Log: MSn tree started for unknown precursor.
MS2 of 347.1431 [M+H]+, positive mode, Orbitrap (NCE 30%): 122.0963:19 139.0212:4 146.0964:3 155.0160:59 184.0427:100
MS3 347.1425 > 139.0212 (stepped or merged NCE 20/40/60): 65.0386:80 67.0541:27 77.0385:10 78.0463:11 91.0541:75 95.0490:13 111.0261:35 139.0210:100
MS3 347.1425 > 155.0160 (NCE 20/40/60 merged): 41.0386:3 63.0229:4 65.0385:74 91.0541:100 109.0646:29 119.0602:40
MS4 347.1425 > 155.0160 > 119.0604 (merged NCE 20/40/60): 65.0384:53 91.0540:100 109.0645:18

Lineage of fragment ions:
C18H23N2O3S+ -(C11H16N2O2)-> C7H7OS+
C18H23N2O3S+ -(C11H16N2O)-> C7H7O2S+
{"formula": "C18H22N2O3S", "smiles": "Cc1ccc(S(=O)(=O)NCCC(=O)Nc2c(C)cccc2C)cc1"}
